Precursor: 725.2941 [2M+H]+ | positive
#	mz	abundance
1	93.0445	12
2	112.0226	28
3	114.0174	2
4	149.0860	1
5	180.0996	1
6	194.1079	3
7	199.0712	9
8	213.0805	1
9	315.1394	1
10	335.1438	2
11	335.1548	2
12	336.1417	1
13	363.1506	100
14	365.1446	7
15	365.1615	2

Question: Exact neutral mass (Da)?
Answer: 362.1437
Question: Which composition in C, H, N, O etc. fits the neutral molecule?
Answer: C15H19FN8S
Question: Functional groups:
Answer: tertiary amine; pyrrolidine; thiazole
Question: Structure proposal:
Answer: Cc1ncsc1CN1CC(F)CC1CN(C)c1ccc2nnnn2n1
Question: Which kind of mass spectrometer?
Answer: Bruker timsTOF Pro 2
Question: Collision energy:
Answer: stepped 20/40/60 eV
Question: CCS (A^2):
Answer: 251.1
